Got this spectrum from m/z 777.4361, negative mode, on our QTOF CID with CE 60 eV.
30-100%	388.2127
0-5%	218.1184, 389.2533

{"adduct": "[2M-H]-", "formula": "C22H31NO5", "fragments": "388.2127 C22H30NO5-, 218.1184 C13H16NO2-", "smiles": "Cc1ccccc1C1(C(=O)NCC(CC2CCOCC2)C(=O)O)CCOCC1"}
